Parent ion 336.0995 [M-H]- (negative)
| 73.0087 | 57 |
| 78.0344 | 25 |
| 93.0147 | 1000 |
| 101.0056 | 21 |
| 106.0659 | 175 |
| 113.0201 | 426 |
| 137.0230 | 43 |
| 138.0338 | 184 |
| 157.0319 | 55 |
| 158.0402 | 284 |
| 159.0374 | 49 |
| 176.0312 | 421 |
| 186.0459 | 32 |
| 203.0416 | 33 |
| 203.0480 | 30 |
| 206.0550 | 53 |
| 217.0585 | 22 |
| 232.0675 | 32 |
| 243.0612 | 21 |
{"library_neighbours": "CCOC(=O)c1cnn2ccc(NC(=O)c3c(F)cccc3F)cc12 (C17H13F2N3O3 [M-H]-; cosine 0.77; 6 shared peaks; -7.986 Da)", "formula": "C16H17F2N3OS", "fragments": "206.0550 C10H6F2N3-, 176.0312 C10H4F2N-, 113.0201 C6H3F2-, 93.0147 C6H2F-, 73.0087 C6H-", "rdbe": "9", "smiles": "CS(=O)C1(CNc2ccc(-c3c(F)cccc3F)nn2)CCC1", "name": "6-(2,6-difluorophenyl)-N-[(1-methanesulfinylcyclobutyl)methyl]pyridazin-3-amine", "instrument": "Bruker timsTOF Pro 2", "collision_energy": "60 eV", "ccs": "182.0"}
